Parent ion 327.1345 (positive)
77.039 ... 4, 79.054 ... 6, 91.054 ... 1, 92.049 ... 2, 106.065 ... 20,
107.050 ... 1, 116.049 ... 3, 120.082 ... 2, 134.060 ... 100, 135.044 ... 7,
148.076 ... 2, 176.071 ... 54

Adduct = [M+H]+
Formula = C18H18N2O4
Fragments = 176.071 C10H10NO2+, 134.060 C8H8NO+, 106.065 C7H8N+
Diagnostic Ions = 77.039 = phenyl
Smiles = NC(=O)c1cccc(COC(=O)c2cc3c([nH]c2=O)CCCC3)c1
Instrument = Bruker timsTOF Pro 2
Collision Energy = 40 eV
Ccs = 179.5
